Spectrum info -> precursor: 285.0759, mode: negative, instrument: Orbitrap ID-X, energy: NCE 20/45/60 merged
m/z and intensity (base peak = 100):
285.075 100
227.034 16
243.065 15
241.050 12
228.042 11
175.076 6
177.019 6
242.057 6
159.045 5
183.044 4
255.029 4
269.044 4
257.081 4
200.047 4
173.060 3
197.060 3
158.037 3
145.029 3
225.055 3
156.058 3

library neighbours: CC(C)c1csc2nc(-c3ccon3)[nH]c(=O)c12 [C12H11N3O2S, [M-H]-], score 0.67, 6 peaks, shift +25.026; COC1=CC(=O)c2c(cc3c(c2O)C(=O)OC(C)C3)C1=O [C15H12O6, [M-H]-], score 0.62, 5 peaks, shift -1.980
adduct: [M-H]-
candidate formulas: C8H18N2O7S (-1.0 ppm), C14H16F2O2S (-2.6 ppm), C16H14O5 (-3.3 ppm); 21 CHNOPSFCl formulas within 5 ppm
formula: C16H14O5
fragments: 243.065 C14H11O4-, 241.050 C14H9O4-, 227.034 C13H7O4-
np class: Shikimates and Phenylpropanoids > Flavonoids > Neoflavonoids
name: (4R)-5,7-dihydroxy-4-(4-methoxyphenyl)-3,4-dihydro-2H-1-benzopyran-2-one
smiles: COc1ccc(C2CC(=O)Oc3cc(O)cc(O)c32)cc1
reported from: Persicaria perfoliata
